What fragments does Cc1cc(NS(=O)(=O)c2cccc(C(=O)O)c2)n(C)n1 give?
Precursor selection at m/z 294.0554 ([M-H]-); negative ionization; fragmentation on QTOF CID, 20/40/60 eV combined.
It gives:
95.0489 (26), 110.0724 (100), 120.0220 (5), 139.9938 (38), 174.0344 (55), 186.1038 (9), 250.0653 (13), 294.0553 (75)
Collision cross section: 164.0
